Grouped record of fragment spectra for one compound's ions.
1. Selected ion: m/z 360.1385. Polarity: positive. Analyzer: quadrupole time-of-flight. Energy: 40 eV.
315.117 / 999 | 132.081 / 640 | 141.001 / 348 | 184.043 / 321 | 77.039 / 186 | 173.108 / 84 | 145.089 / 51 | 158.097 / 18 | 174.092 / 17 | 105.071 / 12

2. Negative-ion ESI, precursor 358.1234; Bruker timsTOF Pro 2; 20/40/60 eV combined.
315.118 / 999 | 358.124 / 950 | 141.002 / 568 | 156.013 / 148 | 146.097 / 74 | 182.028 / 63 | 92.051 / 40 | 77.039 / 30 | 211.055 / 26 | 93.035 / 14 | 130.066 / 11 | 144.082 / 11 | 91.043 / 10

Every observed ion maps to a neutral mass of 359.1312 from 360.1385 as [M+H]+, 359.1307 from 358.1234 as [M-H]-.
formula: C18H21N3O3S
fragments: from the [M-H]- precursor, 315.118 C17H19N2O2S-; 182.028 C8H8NO2S-; 156.013 C6H6NO2S-; 146.097 C10H12N-; 141.002 C6H5O2S-
smiles: NC(=O)C1c2ccccc2CCN1CCNS(=O)(=O)c1ccccc1
name: 2-(2-benzenesulfonamidoethyl)-1,2,3,4-tetrahydroisoquinoline-1-carboxamide
